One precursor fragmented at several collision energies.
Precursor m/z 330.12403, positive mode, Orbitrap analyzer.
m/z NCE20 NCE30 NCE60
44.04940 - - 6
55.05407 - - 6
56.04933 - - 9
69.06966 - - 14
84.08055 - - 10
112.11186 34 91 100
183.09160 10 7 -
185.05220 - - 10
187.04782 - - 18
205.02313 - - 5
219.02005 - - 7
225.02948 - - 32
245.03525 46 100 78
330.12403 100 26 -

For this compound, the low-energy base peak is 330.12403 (C15H19F3N3S+) and the high-energy base peak is 112.11186 (C7H14N+).
adduct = [M+H]+
formula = C15H18F3N3S
smiles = Cc1cc(C(F)(F)F)nc(SCCN2CCCCC2)c1C#N
